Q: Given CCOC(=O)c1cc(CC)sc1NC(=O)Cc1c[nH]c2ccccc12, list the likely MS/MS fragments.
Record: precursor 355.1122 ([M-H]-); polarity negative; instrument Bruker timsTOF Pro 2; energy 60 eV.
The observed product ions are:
SMALL PEAKS (0-5%): [129.057	124.022 [C6H6NS-]]
MID-SIZE PEAKS (5-30%): [125.007 [C6H5OS-]	130.067 [C9H8N-]	118.030	128.051 [C9H6N-]	108.999	92.051	110.007]
BIG PEAKS (30-100%): [136.994	152.018 [C7H6NOS-]	135.986]
